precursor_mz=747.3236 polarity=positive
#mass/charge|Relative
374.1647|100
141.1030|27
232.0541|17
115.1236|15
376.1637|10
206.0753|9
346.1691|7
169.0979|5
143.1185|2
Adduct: [2M+H]+
Formula: C18H23N5O2S
Precursor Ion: C36H47N10O4S2+
Name: N-[5-(3,5-dimethylphenyl)-1,3,4-thiadiazol-2-yl]-3-oxo-2-(propan-2-yl)piperazine-1-carboxamide
Smiles: Cc1cc(C)cc(-c2nnc(NC(=O)N3CCNC(=O)C3C(C)C)s2)c1
Instrument: Bruker timsTOF Pro 2
Collision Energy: 20/40/60 eV combined
Ccs: 284.2
